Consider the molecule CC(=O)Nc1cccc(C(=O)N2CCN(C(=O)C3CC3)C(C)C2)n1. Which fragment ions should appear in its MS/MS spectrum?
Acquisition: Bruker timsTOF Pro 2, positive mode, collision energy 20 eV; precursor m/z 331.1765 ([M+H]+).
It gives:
MZ=263.151|INT=100
MZ=331.177|INT=55
MZ=289.166|INT=28
MZ=221.140|INT=5
MZ=206.093|INT=4
MZ=245.139|INT=4
Ion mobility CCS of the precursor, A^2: 173.2
